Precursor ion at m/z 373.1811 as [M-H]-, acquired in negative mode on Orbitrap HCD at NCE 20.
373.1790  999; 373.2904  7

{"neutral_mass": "374.1882", "formula": "C25H26O3", "rdbe": "13"}
